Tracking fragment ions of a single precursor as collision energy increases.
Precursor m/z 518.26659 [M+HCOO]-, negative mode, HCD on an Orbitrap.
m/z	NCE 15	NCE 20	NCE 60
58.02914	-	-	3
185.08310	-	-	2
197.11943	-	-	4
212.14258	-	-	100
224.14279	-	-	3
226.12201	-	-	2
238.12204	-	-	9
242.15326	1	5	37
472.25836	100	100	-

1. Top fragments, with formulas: 472.25836 C29H34N3O3-
2. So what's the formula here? C29H35N3O3
3. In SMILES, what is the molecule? CCc1cccc2c3c([nH]c12)C(CC)(CC(=O)NCC1CC(=O)N(Cc2ccccc2)C1)OCC3
